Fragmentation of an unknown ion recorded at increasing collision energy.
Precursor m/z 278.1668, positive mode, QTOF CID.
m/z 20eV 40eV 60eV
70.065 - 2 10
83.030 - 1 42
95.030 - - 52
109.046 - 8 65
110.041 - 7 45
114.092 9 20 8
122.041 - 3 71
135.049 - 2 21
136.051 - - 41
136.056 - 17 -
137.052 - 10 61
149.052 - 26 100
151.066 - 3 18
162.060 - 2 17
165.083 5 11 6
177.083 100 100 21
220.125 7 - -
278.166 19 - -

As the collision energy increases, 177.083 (C10H10FN2+) gives way to 149.052 (C8H6FN2+) as the dominant ion.
Which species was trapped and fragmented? [M+H]+. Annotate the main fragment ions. 177.083 C10H10FN2+; 165.083 C9H10FN2+; 162.060 C9H7FN2+; 151.066 C8H8FN2+; 149.052 C8H6FN2+; 137.052 C7H6FN2+; 114.092 C6H12NO+; 109.046 C7H6F+. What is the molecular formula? C15H20FN3O. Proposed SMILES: CCn1c(CN(CCO)C2CC2)nc2cc(F)ccc21.
